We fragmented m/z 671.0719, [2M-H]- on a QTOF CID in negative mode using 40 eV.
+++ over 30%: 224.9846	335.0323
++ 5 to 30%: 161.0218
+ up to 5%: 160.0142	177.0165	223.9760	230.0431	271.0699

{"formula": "C12H11F3N2O4S", "fragments": "161.0218 C7H4F3O-", "smiles": "Cc1noc(C)c1NS(=O)(=O)c1cc(O)cc(C(F)(F)F)c1", "name": "N-(3,5-dimethyl-1,2-oxazol-4-yl)-3-hydroxy-5-(trifluoromethyl)benzene-1-sulfonamide"}
